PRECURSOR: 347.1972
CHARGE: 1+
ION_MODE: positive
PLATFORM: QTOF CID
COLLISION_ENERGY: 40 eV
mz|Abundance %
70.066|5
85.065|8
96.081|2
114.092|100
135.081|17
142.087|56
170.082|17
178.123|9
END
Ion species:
[M+H]+
exact_mass_neutral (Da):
346.1893
Formula, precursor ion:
C19H27N2O4+
Dominant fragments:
170.082 C8H12NO3+, 142.087 C7H12NO2+, 114.092 C6H12NO+
Label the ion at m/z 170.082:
C8H12NO3+
State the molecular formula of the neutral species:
C19H26N2O4
From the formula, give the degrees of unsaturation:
8
Structure, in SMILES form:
COc1ccc2c(c1)N(C(=O)CN1CCCCC(O)C1=O)CCCC2
Compound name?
3-hydroxy-1-[2-(8-methoxy-2,3,4,5-tetrahydro-1H-1-benzazepin-1-yl)-2-oxoethyl]azepan-2-one
